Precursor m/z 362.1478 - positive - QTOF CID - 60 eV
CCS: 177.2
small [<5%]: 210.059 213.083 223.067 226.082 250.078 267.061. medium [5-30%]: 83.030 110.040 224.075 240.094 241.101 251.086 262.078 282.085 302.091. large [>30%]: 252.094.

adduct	[M+H]+
neutral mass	361.1402
fragments	302.091 C16H11F3N3+; 252.094 C15H11FN3+; 224.075 C14H9FN2+
formula	C19H18F3N3O
smiles	Cc1cccc(-c2nc3cc(F)ccc3n2C(C)C)c1NC(=O)C(F)F
